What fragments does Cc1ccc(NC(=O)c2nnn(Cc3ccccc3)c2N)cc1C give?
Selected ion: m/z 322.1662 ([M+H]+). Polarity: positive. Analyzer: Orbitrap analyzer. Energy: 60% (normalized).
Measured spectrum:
peak_list <- data.frame(mz_values = c(43.0177, 57.0332, 91.0539, 103.0539, 105.0695, 106.0648, 107.0852, 116.0617, 118.0648, 128.0492, 129.0695, 130.0649, 131.0852, 134.0721, 144.0807, 145.0758, 146.0598, 159.0915, 160.0754, 186.0782),
  intensity_values = c(136, 44, 1000, 63, 57, 66, 41, 50, 98, 116, 29, 27, 486, 31, 32, 44, 58, 40, 34, 27),
  annotation = c(NA, NA, "C7H7+", "C8H7+", "C8H9+", "C7H8N+", "C8H11+", NA, "C8H8N+", "C9H6N+", NA, "C9H8N+", NA, NA, NA, NA, "C9H8NO+", NA, NA, NA))
